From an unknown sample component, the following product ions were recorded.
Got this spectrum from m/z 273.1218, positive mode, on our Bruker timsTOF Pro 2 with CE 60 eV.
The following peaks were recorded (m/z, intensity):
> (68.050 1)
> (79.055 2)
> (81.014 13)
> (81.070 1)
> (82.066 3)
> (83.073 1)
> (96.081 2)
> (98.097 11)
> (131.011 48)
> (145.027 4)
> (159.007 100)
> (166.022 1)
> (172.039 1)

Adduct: [M+H]+
Formula: C13H15F3N2O
Smiles: CC1CCNCC1NC(=O)c1c(F)cc(F)cc1F
